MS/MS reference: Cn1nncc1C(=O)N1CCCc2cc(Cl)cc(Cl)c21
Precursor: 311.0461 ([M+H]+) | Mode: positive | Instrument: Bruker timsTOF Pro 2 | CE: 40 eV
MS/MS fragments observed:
151.019:10 164.026:14[C9H7ClN+] 165.034:40 175.019:6 185.988:24[C8H6Cl2N+] 193.029:75 199.967:100[C8H4Cl2NO+] 200.004:38[C9H8Cl2N+] 209.988:10[C10H6Cl2N+] 227.999:34[C10H8Cl2NO+] 283.016:13[C11H9Cl2N4O+] 311.047:44[C13H13Cl2N4O+]
Ion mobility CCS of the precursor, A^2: 165.1
